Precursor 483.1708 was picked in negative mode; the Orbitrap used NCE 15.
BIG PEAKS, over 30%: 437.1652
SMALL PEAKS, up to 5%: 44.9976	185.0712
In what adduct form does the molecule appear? [M+HCOO]-
Predicted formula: C23H26N4O3S
Best-matching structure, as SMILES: CCn1c(C(=O)NCCc2c[nH]c3ccccc23)cc2cc(S(=O)(=O)N(C)C)ccc21
Name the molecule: 5-(DIMETHYLSULFAMOYL)-1-ETHYL-N-[2-(1H-INDOL-3-YL)ETHYL]-1H-INDOLE-2-CARBOXAMIDE
